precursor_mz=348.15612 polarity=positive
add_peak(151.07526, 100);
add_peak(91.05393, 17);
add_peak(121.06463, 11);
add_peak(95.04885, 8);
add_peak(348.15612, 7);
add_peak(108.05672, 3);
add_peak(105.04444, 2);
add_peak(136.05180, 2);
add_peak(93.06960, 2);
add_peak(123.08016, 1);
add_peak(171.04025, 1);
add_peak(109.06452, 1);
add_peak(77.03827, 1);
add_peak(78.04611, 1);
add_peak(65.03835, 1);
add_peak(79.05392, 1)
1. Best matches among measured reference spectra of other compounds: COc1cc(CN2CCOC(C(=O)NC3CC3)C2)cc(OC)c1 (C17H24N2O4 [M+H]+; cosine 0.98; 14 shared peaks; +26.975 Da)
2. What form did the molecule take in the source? [M+H]+
3. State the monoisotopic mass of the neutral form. 347.1481
4. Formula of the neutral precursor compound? C17H21N3O5
5. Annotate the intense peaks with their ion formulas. 151.07526 C9H11O2+, 121.06463 C8H9O+, 91.05393 C7H7+
6. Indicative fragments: 91.05393 = benzyl/tropylium
7. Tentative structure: O(CC)C(=O)c1cc(C(=O)NCc2cc(OC)cc(OC)c2)nn1C
8. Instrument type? Orbitrap ID-X
9. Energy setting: stepped or merged NCE 15/20/60
